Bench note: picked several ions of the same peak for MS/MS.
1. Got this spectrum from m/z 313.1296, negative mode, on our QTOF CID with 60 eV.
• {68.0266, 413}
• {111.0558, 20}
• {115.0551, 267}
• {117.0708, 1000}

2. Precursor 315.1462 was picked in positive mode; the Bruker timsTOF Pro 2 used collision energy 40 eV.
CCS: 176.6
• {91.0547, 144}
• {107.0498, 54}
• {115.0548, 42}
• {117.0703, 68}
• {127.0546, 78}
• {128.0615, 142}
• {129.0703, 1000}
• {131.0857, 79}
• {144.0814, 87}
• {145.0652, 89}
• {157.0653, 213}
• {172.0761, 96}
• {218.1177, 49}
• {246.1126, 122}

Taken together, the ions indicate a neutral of 314.1369 from 313.1296 as [M-H]-, 314.1389 from 315.1462 as [M+H]+.
Formula: C16H18N4O3
Fragments: from the [M-H]- precursor, 117.0708 C9H9-; 115.0551 C9H7-; 68.0266 C2H2N3-
Smiles: O=C(O)C1CN(C(=O)CCn2ccnn2)CC1c1ccccc1
